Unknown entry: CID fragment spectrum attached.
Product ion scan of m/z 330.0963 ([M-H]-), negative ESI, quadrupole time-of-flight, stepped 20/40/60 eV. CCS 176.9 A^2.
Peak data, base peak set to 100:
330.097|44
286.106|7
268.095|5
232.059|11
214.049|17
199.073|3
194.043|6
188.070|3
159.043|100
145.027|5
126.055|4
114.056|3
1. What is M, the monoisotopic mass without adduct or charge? 331.1031
2. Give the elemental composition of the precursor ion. C15H15F3NO4-
3. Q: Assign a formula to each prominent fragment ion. 286.106 C14H15F3NO2-, 268.095 C14H13F3NO-, 232.059 C10H9F3NO2-, 214.049 C10H7F3NO-, 194.043 C10H6F2NO-, 159.043 C8H6F3-, 145.027 C7H4F3-, 126.055 C6H8NO2-
4. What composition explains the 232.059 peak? C10H9F3NO2-
5. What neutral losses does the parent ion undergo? CO2 (carbon dioxide) to 286.106
6. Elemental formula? C15H16F3NO4
7. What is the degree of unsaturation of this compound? 7
8. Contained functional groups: carboxylic acid, amide, benzene ring, trifluoromethyl
9. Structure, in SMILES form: O=C(O)CN(Cc1ccc(C(F)(F)F)cc1)C(=O)C1CCOC1
